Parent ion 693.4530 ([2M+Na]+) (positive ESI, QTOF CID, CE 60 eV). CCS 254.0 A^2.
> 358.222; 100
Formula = C17H29N5O2
Rdbe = 6
